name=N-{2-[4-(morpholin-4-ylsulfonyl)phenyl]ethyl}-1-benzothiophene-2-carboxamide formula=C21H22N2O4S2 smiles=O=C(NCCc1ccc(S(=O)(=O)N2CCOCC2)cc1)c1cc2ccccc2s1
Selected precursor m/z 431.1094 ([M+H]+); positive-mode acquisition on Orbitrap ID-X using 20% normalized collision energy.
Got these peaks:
{86.0598, 0.19} {105.0697, 0.02} {135.0261, 0.09} {151.0625, 0.07} {161.0052, 0.81}
{167.0159, 0.16} {280.0792, 0.05} {296.0734, 0.04} {297.0902, 0.37} {344.0402, 0.08}
{362.0500, 0.03} {431.1080, 1.00}
